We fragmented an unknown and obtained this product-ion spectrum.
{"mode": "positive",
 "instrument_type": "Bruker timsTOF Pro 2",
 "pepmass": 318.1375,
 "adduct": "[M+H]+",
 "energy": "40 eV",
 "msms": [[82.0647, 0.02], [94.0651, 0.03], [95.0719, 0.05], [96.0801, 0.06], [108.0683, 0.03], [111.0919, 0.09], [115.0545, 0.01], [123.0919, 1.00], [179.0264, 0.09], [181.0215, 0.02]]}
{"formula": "C17H20ClN3O", "smiles": "Cc1nn(C)c(C)c1CNCC1=Cc2cc(Cl)ccc2OC1", "name": "[(6-chloro-2H-chromen-3-yl)methyl][(1,3,5-trimethyl-1H-pyrazol-4-yl)methyl]amine"}
